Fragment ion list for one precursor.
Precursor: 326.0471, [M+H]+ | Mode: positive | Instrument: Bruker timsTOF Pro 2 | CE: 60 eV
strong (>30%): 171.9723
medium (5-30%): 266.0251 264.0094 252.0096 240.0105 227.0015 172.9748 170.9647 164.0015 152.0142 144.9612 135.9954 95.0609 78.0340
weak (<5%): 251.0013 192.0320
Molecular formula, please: C14H13Cl2N3O2. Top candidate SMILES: COC(=O)C1CCc2nnc(-c3cc(Cl)ccc3Cl)n2C1.
